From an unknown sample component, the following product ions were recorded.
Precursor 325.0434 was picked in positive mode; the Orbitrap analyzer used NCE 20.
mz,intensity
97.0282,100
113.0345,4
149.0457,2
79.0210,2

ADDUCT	[M+H]+
FORMULA	C9H13N2O9P
GROUPS	alcohol; phosphate; pyrimidine
SMILES	O=c1ccn(C2OC(COP(=O)(O)O)C(O)C2O)c(=O)[nH]1
NAME	Uridine 5'-monophosphate
REPORTED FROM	Homo sapiens, Caenorhabditis elegans, Escherichia coli
